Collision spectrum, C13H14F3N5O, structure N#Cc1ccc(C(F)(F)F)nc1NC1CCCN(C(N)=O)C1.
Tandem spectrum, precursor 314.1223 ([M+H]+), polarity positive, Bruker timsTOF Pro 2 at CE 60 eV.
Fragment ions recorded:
MEDIUM at m/z 126.015	151.011	173.034	186.045	206.053	212.049	238.060.
TALL at m/z 153.026	171.017	180.037	200.044	226.059.
